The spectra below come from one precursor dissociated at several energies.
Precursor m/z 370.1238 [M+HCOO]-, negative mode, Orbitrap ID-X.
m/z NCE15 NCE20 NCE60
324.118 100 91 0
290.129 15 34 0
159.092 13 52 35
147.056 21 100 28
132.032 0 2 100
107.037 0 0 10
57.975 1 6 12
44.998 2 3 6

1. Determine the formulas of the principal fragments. 324.118 C18H18N3OS-; 159.092 C10H11N2-; 57.975 CNS-
2. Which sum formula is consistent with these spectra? C18H19N3OS
3. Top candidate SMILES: COc1ccc(NC(=S)NCCc2c[nH]c3ccccc23)cc1
